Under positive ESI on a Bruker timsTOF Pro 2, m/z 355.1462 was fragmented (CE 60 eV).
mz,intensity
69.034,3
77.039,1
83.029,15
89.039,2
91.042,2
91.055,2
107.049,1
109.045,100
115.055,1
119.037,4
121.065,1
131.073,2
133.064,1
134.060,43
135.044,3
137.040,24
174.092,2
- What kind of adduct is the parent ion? [M+H]+
- Candidate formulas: C15H22F4N2OS (+0.1 ppm), C20H19FN2O3 (+2.7 ppm), C11H24FN6O2PS (-3.9 ppm), C14H28Cl2N4S (-6.4 ppm), C15H17F3N6O (-7.5 ppm); 76 CHNOPSFCl formulas within 10 ppm
- Identify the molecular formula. C20H19FN2O3
- Annotate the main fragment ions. 137.040 C8H6FO+, 134.060 C8H8NO+, 119.037 C7H5NO+, 109.045 C7H6F+
- Any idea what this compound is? 3-fluoro-N-{2-[2-(4-methoxyphenyl)-1,3-oxazol-4-yl]ethyl}-2-methylbenzamide
- Please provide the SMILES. COc1ccc(-c2nc(CCNC(=O)c3cccc(F)c3C)co2)cc1
